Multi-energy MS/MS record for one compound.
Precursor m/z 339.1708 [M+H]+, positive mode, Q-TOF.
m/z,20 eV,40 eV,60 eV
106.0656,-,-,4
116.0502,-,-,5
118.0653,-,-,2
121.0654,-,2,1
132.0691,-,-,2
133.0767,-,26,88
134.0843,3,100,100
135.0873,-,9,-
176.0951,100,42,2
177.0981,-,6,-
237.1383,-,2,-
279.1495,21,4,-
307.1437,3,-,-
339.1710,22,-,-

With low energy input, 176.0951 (C10H12N2O+) is the prominent product ion; with high energy input, 134.0843 (C8H10N2+) is.
Q: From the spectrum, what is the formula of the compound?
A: C20H22N2O3
Q: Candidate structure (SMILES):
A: COC(=O)C(Cc1ccccc1)Nc1ccc2c(c1)CCN2C(C)=O
